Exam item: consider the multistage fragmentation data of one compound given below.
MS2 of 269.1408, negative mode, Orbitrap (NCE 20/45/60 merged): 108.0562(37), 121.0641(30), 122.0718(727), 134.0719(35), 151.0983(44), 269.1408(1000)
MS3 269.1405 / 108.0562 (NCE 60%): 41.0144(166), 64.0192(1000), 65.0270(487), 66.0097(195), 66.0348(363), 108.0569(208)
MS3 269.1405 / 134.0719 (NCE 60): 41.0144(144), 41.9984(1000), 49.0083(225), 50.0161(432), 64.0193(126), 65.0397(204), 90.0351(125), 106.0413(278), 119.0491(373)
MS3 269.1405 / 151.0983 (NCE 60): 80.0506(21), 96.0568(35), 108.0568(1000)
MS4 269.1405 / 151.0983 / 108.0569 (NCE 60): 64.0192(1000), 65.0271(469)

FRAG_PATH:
C15H17N4O-, minus C10H11NO gives C5H6N3-
C15H17N4O-, minus C8H9NO gives C7H8N3-
C15H17N4O-, minus C8H6O gives C7H11N4-, minus C2H5N gives C5H6N3-
1. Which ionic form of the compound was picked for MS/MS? [M-H]-
2. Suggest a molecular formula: C15H18N4O
3. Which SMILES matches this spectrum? c1(C2CCN(C(=O)c3ccccc3C)C2)n[nH]c(C)n1
